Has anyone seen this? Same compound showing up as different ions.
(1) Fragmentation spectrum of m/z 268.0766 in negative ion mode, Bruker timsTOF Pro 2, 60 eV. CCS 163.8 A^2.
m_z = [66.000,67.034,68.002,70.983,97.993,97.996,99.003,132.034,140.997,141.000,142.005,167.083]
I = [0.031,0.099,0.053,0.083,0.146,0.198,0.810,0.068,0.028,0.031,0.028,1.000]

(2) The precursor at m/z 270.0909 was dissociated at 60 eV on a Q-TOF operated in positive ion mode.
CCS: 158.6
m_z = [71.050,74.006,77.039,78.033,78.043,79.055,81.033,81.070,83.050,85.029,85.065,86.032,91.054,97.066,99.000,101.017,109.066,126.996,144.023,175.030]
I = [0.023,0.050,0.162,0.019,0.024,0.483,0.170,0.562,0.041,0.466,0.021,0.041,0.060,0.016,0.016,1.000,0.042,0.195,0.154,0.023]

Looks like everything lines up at 269.0839 from 268.0766 as [M-H]-; 269.0836 from 270.0909 as [M+H]+ neutral.
- Which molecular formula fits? C11H15N3O3S
- Which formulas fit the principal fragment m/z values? from the [M+H]+ precursor, 126.996 C4H3N2OS+, 101.017 C3H5N2S+, 85.029 C4H5O2+, 81.070 C6H9+, 79.055 C6H7+
- In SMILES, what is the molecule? NC(=O)c1cnc(NC(=O)CCC2CCCO2)s1
